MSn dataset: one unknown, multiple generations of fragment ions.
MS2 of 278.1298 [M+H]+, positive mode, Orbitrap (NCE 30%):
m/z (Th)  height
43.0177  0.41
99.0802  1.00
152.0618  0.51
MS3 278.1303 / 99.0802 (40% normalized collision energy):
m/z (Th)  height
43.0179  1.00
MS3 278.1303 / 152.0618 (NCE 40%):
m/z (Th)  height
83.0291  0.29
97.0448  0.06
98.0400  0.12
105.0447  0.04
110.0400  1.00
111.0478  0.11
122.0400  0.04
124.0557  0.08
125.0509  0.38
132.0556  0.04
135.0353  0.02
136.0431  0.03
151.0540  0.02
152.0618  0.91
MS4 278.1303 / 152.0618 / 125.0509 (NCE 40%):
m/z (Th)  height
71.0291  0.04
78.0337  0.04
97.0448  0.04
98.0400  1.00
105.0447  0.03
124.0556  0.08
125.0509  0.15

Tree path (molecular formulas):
C14H17FN3O2+, minus C8H6FN3O gives C6H11O+
C14H17FN3O2+, minus C7H10O2 gives C7H7FN3+, minus CHN gives C6H6FN2+
Formula	C14H16FN3O2
Smiles	CC1CC(C)C(C(=O)Nc2n[nH]c3cc(F)ccc23)O1
